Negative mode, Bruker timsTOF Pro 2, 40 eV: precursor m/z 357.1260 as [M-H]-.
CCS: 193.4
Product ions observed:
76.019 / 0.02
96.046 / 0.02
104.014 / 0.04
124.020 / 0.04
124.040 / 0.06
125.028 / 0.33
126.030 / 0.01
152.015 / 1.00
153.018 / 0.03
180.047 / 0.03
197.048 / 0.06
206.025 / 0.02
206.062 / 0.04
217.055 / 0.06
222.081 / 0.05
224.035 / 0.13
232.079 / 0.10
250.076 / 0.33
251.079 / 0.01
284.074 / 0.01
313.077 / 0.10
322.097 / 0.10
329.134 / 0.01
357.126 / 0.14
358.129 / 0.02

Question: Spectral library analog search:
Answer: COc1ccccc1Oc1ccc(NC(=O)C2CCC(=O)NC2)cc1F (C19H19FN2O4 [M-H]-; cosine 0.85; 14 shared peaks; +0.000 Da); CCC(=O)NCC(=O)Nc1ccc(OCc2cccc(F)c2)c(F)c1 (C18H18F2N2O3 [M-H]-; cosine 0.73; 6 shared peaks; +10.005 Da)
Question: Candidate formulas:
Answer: C21H23ClO3 (-0.8 ppm), C19H19FN2O4 (+1.1 ppm), C14H20ClFN6O2 (+3.5 ppm), C14H17F3N6O2 (-9.0 ppm), C15H23FN4OS2 (+9.9 ppm); 93 CHNOPSFCl formulas within 10 ppm
Question: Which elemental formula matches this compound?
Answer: C19H19FN2O4
Question: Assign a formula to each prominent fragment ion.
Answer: 250.076 C12H11FN2O3-; 152.015 C7H3FNO2-; 125.028 C6H4FNO-
Question: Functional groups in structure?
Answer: amide; lactam; methoxy; benzene ring; aryl fluoride
Question: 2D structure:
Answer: COc1ccccc1Oc1ccc(NC(=O)C2CCNC(=O)C2)cc1F
